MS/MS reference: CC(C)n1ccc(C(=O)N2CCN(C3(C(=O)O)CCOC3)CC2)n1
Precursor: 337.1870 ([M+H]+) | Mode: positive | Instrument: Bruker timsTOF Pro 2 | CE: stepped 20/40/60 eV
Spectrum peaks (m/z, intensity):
strong (>30%): 95.0247 137.0716 337.1870
medium (5-30%): 155.1185 180.1139 206.1292 291.1825
weak (<5%): 164.0834
CCS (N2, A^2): 183.1
